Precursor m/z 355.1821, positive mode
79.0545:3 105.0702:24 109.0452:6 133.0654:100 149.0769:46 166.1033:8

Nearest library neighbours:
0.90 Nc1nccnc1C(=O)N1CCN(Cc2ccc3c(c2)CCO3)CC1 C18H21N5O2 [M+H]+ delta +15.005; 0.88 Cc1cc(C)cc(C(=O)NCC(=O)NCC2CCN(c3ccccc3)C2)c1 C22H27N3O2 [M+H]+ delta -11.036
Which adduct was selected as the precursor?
[M+H]+
What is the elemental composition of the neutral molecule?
C21H23FN2O2
Fragment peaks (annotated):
166.1033 C10H13FN+; 149.0769 C10H10F+; 105.0702 C8H9+
Are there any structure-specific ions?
109.0452 = fluorobenzyl
Annotated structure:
Cc1cc(C)cc(C(=O)NCC(=O)N2CCCC2c2ccc(F)cc2)c1
Instrument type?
Bruker timsTOF Pro 2
Which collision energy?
40 eV
CCS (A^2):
186.2
